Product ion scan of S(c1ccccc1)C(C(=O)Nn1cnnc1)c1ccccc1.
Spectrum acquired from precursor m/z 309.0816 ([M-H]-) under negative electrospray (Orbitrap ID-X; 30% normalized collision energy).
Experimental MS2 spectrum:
Dominant: 68.025,200.069 | Intermediate: 109.011,159.067,199.058,309.081
